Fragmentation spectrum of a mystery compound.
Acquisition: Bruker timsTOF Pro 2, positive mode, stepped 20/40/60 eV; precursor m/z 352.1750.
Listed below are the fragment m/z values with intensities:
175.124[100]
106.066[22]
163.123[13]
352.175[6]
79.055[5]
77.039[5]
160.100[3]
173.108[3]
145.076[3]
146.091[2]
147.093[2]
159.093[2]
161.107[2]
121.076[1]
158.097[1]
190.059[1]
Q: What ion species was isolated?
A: [M+H]+
Q: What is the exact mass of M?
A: 351.1671
Q: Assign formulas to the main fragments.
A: 175.124 C11H15N2+, 163.123 C10H15N2+, 106.066 C7H8N+, 77.039 C6H5+
Q: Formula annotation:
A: C17H20F3N5
Q: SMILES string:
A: Cc1cc(C(F)(F)F)nc(NCc2ccc(C)nc2N2CCCC2)n1
